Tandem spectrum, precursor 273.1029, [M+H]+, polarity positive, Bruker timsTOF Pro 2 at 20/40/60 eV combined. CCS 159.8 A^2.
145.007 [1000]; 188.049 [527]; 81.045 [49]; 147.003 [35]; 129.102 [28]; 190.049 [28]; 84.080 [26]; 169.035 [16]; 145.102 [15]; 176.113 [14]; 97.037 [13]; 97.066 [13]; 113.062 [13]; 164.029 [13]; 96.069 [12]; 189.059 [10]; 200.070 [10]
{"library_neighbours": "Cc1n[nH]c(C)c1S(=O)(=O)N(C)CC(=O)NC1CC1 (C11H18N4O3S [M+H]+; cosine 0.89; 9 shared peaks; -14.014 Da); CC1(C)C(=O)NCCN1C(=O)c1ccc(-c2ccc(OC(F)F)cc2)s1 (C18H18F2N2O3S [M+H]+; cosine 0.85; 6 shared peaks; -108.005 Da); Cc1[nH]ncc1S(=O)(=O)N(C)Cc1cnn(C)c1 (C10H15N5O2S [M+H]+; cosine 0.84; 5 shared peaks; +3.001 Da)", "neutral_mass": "272.0943", "candidate_formulas": "C10H16N4O3S (+4.8 ppm), C9H18ClFN2O4 (+6.3 ppm), C14H18ClFO2 (-8.5 ppm); 31 CHNOPSFCl formulas within 10 ppm", "formula": "C10H16N4O3S", "fragments": "188.049 C6H10N3O2S+; 145.007 C4H5N2O2S+; 81.045 C4H5N2+", "smiles": "c1(S(=O)(=O)N(C)CC(=O)NC2CC2)cn[nH]c1C"}
